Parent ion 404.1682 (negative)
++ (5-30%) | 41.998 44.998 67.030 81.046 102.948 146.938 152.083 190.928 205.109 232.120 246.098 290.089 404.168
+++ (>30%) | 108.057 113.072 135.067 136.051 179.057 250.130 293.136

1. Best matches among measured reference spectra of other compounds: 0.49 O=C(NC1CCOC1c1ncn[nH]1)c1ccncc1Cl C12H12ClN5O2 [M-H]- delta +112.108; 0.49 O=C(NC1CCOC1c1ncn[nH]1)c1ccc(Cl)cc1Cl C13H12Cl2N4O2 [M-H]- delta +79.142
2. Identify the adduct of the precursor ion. [M-H]-
3. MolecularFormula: C17H23N7O5
4. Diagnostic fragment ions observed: 41.998 = cyanate
5. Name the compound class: Carboxylic acids and derivatives / Amino acids, peptides, and analogues
6. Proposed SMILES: CN1C(=O)CC(C(=O)NC(Cc2cnc[nH]2)C(=O)N2CCCC2C(N)=O)NC1=O
7. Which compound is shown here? Taltirelin
8. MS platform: Orbitrap ID-X, MSn scans merged into one pseudo-MS2
9. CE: NCE 20/30/40/60 merged
